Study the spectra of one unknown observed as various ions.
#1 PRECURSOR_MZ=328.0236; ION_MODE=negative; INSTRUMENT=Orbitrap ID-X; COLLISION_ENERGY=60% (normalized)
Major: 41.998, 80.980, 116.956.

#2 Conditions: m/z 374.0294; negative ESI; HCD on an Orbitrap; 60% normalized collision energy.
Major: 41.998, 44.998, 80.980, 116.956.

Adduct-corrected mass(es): 329.0309 from 328.0236 as [M-H]-; 329.0312 from 374.0294 as [M+HCOO]-.
1. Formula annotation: C14H16ClNO2S2
2. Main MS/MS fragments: from the [M+HCOO]- precursor, 116.956 C4H2ClS-, 80.980 C4HS-, 41.998 CNO-
3. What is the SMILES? O=C(NCCC(CCO)c1cccs1)c1ccc(Cl)s1
